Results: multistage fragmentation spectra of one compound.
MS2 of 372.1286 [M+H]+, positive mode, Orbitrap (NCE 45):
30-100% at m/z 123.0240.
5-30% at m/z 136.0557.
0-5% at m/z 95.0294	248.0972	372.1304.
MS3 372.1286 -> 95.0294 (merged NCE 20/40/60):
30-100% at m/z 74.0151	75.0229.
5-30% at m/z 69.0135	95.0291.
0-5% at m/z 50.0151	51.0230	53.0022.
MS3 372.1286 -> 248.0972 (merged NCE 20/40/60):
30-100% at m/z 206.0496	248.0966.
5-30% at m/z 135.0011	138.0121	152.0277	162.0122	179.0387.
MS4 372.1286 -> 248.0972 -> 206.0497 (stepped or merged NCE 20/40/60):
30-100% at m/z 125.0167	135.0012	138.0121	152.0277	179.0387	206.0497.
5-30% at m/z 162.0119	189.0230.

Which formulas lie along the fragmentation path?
C18H19FN5OS+ -(C12H15N5OS)-> C6H4F+
Which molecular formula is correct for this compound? C18H18FN5OS. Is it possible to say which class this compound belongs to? Benzene and substituted derivatives / Benzoic acids and derivatives. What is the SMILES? CC(C)Nc1cc(-c2csc(N(C)C(=O)c3ccc(F)cc3)n2)ncn1. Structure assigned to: FITM.
